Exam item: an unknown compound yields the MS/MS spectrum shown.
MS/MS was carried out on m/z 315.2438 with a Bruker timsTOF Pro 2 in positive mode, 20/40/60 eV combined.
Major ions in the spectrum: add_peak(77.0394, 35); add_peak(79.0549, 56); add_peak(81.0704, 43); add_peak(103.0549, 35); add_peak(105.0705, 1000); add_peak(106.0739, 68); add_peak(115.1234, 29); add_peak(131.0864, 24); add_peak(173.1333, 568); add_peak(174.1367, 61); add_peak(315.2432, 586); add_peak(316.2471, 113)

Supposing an [M+H]+ ion, M works out to 315.2438 - 1.0073 = 314.2365 Da.
Mass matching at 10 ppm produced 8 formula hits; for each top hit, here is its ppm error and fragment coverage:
C17H31FN2O2 -1.4 ppm, 13%
C20H30N2O +2.3 ppm, 88%
C13H27FN8 +7.2 ppm, 57%
C20H30N2O is favoured by the fragmentation data (+2.3 ppm; RDBE 7).
Explaining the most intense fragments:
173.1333 C13H17+, loss of C7H14N2O
105.0705 C8H9+, loss of C12H22N2O
103.0549 C8H7+, loss of C12H24N2O
81.0704 C6H9+, loss of C14H22N2O
79.0549 C6H7+, loss of C14H24N2O
77.0394 C6H5+, loss of C14H26N2O; phenyl
Compound: 1-{3-methyl-1-[1-(3-methylphenyl)cyclohexanecarbonyl]pyrrolidin-3-yl}methanamine. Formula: C20H30N2O. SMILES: Cc1cccc(C2(C(=O)N3CCC(C)(CN)C3)CCCCC2)c1.
